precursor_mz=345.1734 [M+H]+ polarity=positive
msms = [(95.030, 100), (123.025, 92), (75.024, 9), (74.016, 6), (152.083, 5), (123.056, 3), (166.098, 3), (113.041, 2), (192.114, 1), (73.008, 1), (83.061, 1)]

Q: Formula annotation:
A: C18H21FN4O2
Q: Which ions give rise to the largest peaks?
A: 123.025 C7H4FO+, 95.030 C6H4F+
Q: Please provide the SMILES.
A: COc1cc(C)nc(N2CCCN(C(=O)c3cccc(F)c3)CC2)n1
Q: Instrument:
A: Bruker timsTOF Pro 2
Q: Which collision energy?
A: 60 eV
Q: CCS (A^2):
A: 173.1
